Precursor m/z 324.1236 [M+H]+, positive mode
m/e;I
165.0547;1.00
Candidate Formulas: C12H17N7O2S (-0.4 ppm), C19H17NO4 (+1.8 ppm), C7H17F4N7OS (+3.7 ppm); 23 CHNOPSFCl formulas within 5 ppm
Formula: C19H17NO4
Smiles: COc1cccc(OC)c1C(=O)Oc1cccc2ccc(C)nc12
Name: GNF-Pf-1456
Instrument: Orbitrap ID-X
Collision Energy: NCE 20
